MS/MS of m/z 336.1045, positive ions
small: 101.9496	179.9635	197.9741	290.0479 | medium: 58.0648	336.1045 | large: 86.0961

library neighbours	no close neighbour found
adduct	[M+H]+
formula	C15H18ClN5S
precursor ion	C15H19ClN5S+
smiles	CCN(CC)Cc1nnc2sc(Cc3ccc(Cl)cc3)nn12
instrument	Orbitrap ID-X, MSn scans merged into one pseudo-MS2
collision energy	stepped or merged NCE 15/20/40/60
